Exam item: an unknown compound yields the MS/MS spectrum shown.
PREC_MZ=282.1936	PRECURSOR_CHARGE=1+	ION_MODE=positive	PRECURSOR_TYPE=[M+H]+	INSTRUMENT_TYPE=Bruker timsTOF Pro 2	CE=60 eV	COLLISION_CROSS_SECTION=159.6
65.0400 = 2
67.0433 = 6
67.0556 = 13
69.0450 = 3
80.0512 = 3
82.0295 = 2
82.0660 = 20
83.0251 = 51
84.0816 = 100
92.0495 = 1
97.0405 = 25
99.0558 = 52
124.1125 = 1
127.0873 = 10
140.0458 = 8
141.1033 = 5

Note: [M+H]+ assumed; M = 282.1936 - 1.0073 = 281.1863 Da.
Considering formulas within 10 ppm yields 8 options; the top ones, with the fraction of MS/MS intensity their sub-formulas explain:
C10H24FN5O3 0.0 ppm, 61%
C13H23N5O2 +4.1 ppm, 100%
C8H21F2N9 -8.8 ppm, 64%
Since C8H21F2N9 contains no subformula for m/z 83.0251, and C13H23N5O2 yields C3H3N2O+, the latter is preferred.
Formula C13H23N5O2 matches the most product ion signal (+4.1 ppm, 5 rings plus double bonds).
Can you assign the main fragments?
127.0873 C6H11N2O+, loss of C7H13N3O
99.0558 C4H7N2O+, loss of C9H17N3O
97.0405 C4H5N2O+, loss of C9H19N3O
84.0816 C5H10N+, loss of C8H14N4O2; tetrahydropyridinium (piperidine type)
83.0251 C3H3N2O+, loss of C10H21N3O
82.0660 C5H8N+, loss of C8H16N4O2
67.0556 C5H7+, loss of C8H17N5O2
The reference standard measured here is N-[(3-methyl-1,2,4-oxadiazol-5-yl)methyl]-4-[(propan-2-yl)amino]piperidine-1-carboxamide, C13H23N5O2, Cc1noc(CNC(=O)N2CCC(NC(C)C)CC2)n1.
